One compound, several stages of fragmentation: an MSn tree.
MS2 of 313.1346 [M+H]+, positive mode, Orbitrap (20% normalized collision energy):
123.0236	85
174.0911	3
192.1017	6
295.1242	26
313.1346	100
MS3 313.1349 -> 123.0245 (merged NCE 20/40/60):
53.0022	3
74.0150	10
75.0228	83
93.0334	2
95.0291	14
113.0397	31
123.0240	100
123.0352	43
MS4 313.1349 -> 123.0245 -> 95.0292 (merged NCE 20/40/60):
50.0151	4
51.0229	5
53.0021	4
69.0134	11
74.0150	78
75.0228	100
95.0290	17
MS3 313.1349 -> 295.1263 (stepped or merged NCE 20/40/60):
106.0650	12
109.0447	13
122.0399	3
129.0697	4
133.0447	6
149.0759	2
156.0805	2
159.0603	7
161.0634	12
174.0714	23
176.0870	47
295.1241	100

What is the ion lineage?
C18H18FN2O2+ -(C11H14N2O)-> C7H4FO+ -(CO)-> C6H4F+
C18H18FN2O2+ -(H2O)-> C18H16FN2O+
Question: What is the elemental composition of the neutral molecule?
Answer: C18H17FN2O2
Question: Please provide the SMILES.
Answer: c1ccc(N2CC(CNC(=O)c3ccccc3F)CC2=O)cc1
